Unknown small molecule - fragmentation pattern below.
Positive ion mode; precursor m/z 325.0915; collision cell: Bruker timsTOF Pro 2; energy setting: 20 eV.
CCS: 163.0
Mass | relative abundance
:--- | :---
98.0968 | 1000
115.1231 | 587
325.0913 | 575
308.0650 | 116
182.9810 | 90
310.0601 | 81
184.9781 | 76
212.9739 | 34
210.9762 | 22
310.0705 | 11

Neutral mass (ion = [M+H]+): 325.0915 - 1.0073 = 324.0842 Da.
The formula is C15H21BrN2O (+1.5 ppm, RDBE 6).
MS2 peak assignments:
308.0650 C15H19BrNO+, loss of ammonia (H3N)
182.9810 C8H8Br+, loss of C7H14N2O
115.1231 C6H15N2+, loss of C9H7BrO
98.0968 C6H12N+, loss of C9H10BrNO
Cleaved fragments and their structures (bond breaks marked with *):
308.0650 *C1CCN(C(=O)CCc2ccccc2Br)C(C)C1
182.9810 *CCc1ccccc1Br
115.1231 *N1CCC(N)CC1C
The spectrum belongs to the C15H21BrN2O compound CC1CC(N)CCN1C(=O)CCc1ccccc1Br.
Note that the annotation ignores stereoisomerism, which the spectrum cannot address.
